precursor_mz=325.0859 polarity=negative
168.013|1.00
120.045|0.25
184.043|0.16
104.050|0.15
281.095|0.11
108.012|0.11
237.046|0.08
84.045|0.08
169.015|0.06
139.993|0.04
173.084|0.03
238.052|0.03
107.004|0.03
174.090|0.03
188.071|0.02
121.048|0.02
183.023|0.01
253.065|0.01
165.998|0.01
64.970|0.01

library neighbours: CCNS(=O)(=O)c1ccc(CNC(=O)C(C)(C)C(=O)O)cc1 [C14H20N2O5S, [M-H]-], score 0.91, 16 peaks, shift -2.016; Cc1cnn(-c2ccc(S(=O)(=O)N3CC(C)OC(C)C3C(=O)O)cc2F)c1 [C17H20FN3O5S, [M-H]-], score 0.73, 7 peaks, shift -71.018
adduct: [M-H]-
candidate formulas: C14H18N2O5S (-1.4 ppm), C11H20Cl2F4N2 (-2.4 ppm), C11H19ClF4O4 (+7.3 ppm); 76 CHNOPSFCl formulas within 10 ppm
formula: C14H18N2O5S
fragments: 281.095 C13H17N2O3S-, 184.043 C8H10NO2S-, 173.084 C11H11NO-, 168.013 C7H6NO2S-, 139.993 C6H4O2S-, 108.012 C2H6NO2S-, 104.050 C7H6N-, 84.045 C4H6NO-
smiles: CCNS(=O)(=O)c1ccc(CNC(=O)C2(C(=O)O)CC2)cc1
instrument: Bruker timsTOF Pro 2
collision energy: 40 eV
ccs: 193.3
